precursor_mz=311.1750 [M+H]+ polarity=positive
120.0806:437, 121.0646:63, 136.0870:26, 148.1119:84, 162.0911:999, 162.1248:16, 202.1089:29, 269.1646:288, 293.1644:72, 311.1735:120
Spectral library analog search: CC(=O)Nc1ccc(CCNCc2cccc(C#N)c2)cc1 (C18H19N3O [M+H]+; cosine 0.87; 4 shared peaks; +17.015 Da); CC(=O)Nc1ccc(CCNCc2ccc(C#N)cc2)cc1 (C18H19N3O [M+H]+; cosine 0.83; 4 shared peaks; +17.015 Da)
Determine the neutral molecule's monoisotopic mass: 310.1681
Based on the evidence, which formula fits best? C19H22N2O2
What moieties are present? amide; benzene ring
Molecule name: N-{4-[3-(acetylamino)-4-methylbenzyl]-2-methylphenyl}acetamide
In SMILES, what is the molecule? CC(=O)Nc1ccc(Cc2ccc(C)c(NC(C)=O)c2)cc1C
Instrument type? Orbitrap ID-X
CE: NCE 20%
